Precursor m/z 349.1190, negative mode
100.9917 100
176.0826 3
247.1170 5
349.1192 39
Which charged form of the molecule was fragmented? [M-H]-
Elemental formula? C15H19ClN6O2
Groups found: amide, lactam, imidazole, pyrazole, aryl chloride
Deduced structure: Cn1ccnc1C1NC(=O)CCC1NC(=O)CCn1cc(Cl)cn1
Which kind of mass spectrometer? Bruker timsTOF Pro 2
Collision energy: 20/40/60 eV combined
Collision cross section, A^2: 190.9
